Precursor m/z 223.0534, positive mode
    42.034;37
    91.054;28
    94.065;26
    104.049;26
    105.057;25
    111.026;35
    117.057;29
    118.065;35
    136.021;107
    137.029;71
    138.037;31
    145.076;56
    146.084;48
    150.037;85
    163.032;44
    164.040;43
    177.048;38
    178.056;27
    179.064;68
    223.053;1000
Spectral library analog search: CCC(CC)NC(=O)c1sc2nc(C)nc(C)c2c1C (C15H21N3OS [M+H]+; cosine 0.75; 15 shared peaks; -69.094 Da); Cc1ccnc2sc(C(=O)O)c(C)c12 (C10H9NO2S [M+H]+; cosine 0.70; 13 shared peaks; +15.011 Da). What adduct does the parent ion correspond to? [M+H]+. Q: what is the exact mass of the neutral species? 222.0463. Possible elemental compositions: C10H10N2O2S (-0.8 ppm), C8H12FO4P (+1.8 ppm), C8H4F2N6 (-1.9 ppm), C5H11ClN6S (+3.1 ppm), C7H8F2N2O4 (+4.1 ppm); 8 CHNOPSFCl formulas within 5 ppm. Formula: C10H10N2O2S. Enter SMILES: Cc1cc(C(=O)O)sc1-c1cnn(C)c1. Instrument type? Orbitrap ID-X. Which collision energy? merged NCE 20/45/60.
